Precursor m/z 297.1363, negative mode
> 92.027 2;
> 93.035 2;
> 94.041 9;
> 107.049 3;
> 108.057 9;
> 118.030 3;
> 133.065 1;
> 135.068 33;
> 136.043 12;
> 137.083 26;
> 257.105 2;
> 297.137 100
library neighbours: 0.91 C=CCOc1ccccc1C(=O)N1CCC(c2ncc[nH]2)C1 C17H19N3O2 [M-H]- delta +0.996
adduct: [M-H]-
formula: C16H18N4O2
rdbe: 10
name: 3-{1-[2-(prop-2-en-1-yloxy)benzoyl]pyrrolidin-3-yl}-4H-1,2,4-triazole
smiles: C(=C)COc1ccccc1C(=O)N1CCC(c2nnc[nH]2)C1
instrument: Bruker timsTOF Pro 2
collision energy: 20/40/60 eV combined
ccs: 170.5
